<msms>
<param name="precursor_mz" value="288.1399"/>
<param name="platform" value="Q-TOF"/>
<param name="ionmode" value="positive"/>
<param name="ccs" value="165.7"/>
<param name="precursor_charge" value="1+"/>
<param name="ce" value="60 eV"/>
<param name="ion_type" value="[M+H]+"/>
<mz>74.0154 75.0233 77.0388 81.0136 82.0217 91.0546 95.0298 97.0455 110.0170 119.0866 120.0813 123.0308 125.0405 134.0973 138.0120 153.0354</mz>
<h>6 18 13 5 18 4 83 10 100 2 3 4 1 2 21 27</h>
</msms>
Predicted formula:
C17H18FNO2
Give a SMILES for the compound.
COc1ccc(F)cc1C(=O)Nc1c(C)cc(C)cc1C
